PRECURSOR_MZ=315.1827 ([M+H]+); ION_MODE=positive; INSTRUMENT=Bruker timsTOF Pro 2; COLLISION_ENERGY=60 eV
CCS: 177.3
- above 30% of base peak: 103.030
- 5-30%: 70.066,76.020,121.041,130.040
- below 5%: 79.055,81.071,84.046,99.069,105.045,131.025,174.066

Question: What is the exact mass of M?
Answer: 314.1743
Question: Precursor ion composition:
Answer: C17H23N4O2+
Question: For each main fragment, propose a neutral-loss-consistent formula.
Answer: 131.025 C7H3N2O+; 130.040 C7H4N3+; 121.041 C6H5N2O+; 103.030 C6H3N2+; 76.020 C5H2N+; 70.066 C4H8N+
Question: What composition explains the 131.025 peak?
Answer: C7H3N2O+
Question: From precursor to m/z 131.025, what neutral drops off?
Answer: C10H20N2O
Question: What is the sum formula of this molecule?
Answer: C17H22N4O2
Question: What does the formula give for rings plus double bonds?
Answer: 9
Question: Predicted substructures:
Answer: amide, tertiary amine, nitrile, pyridine, morpholine
Question: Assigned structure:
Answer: CN(CC1CC1)CC1CN(C(=O)c2ccc(C#N)cn2)CCO1
